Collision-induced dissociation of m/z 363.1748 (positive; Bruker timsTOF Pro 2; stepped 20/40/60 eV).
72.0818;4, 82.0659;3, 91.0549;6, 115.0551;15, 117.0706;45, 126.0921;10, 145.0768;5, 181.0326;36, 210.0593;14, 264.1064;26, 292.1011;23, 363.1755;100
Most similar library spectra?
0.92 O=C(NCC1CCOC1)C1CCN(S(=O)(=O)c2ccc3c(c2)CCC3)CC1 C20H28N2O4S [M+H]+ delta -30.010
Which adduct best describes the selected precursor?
[M+H]+
From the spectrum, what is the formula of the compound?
C19H26N2O3S
The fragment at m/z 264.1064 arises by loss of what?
C5H9NO
Which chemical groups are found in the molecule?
amide, sulfonamide, benzene ring, piperidine, pyrrolidine
Output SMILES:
O=C(C1CCN(S(=O)(=O)c2ccc3c(c2)CCC3)CC1)N1CCCC1
